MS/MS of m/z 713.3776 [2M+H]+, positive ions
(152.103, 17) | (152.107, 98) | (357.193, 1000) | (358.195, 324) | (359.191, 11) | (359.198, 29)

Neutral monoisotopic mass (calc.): 356.1848
Proposed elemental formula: C19H24N4O3
Fragment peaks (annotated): 357.193 C19H25N4O3+, 152.107 C9H14NO+
Detected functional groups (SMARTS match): amide; secondary amine; benzene ring; piperidine; pyrrolidine
Structural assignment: Cc1noc(COc2ccc(NC(=O)CC3CC4CCC(C3)N4)cc2)n1
Which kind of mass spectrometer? Bruker timsTOF Pro 2
Collision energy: 40 eV
Collision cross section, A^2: 260.6
